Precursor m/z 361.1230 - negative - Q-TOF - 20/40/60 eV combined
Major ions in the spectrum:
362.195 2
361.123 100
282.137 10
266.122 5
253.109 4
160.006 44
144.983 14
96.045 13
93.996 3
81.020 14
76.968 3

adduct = [M-H]-
formula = C18H22N2O4S
smiles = CNS(=O)(=O)c1ccc(C(=O)NC(C)c2ccc3c(c2)CCCC3)o1
